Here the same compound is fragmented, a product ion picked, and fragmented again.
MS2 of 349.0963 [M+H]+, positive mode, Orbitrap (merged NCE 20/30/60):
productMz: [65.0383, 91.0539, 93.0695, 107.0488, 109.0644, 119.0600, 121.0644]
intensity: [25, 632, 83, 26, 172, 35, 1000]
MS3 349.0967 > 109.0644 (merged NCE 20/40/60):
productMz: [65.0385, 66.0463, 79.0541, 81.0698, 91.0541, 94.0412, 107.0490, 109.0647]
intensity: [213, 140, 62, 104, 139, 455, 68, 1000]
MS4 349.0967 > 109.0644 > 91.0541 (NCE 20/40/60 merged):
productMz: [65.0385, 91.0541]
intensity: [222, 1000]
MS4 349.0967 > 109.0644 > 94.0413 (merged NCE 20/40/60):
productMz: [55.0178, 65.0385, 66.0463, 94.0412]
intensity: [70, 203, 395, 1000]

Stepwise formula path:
C15H17N4O4S+ -(C8H8N4O3S)-> C7H9O+ -(H2O)-> C7H7+
C15H17N4O4S+ -(C8H8N4O3S)-> C7H9O+ -(CH3)-> C6H6O+
Formula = C15H16N4O4S
Smiles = COc1ccccc1Cn1cnc2c(c(S(C)(=O)=O)nn2C)c1=O
